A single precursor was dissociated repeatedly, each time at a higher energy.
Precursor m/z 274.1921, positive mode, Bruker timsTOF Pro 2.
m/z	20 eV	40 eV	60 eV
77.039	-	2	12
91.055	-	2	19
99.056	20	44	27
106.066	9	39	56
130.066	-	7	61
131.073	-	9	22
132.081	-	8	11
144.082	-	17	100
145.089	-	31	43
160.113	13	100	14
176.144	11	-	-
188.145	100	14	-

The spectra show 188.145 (C13H18N+) as the strongest signal at low energy, with 144.082 (C10H10N+) taking its place at high energy.
Adduct	[M+H]+
Formula	C16H23N3O
Smiles	CC(Nc1ccccc1CN1CCNC1=O)C1CCC1
